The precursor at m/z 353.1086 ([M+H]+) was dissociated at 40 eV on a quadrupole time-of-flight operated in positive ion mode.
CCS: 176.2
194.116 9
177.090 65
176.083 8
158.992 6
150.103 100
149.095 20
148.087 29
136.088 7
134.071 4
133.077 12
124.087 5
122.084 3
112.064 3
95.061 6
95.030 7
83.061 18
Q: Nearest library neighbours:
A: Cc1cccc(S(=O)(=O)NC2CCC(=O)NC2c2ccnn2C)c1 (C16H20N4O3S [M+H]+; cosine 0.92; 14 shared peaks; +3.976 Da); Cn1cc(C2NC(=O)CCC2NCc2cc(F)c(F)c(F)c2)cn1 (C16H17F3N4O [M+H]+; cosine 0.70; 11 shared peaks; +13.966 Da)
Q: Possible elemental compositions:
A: C15H17FN4O3S (+2.2 ppm), C13H19F3N4S2 (+2.8 ppm), C14H19ClF2N2O4 (+3.4 ppm), C9H20Cl2F2N6O2 (+5.8 ppm); 109 CHNOPSFCl formulas within 10 ppm
Q: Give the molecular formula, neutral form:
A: C15H17FN4O3S
Q: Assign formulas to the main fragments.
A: 150.103 C8H12N3+; 148.087 C8H10N3+; 83.061 C4H7N2+
Q: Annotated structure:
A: c1(S(=O)(=O)NC2CCC(=O)NC2c2ccnn2C)ccccc1F
